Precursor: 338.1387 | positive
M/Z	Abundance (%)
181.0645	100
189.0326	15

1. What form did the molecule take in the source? [M+H]+
2. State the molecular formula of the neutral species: C20H19NO4
3. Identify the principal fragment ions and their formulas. 189.0326 C14H5O+, 181.0645 C13H9O+
4. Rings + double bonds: 12
5. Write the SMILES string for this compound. C12CCC(O1)C(NC(=O)c1ccccc1-c1ccccc1C(=O)O)C2
6. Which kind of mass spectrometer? Orbitrap ID-X
7. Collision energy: 30% (normalized)
